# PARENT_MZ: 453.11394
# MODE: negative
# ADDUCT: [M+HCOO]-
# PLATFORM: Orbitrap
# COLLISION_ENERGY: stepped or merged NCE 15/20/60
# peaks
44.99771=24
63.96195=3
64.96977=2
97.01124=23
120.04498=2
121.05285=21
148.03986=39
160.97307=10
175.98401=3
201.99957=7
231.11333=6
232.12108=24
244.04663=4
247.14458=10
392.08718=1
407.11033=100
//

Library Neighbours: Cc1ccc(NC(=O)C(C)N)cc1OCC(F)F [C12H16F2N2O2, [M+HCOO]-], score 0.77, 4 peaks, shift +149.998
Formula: C19H24N2O4S2
Precursor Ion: C20H25N2O6S2-
Fragments: 407.11033 C19H23N2O4S2-; 148.03986 C8H6NO2-; 97.01124 C5H5S-
Neutral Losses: CH2O2 (formic acid from the adduct) to 407.11033
Smiles: c1(C)ccc(S(=O)(=O)N2CCCC(C(=O)Nc3ccc(OC)c(C)c3)C2)s1
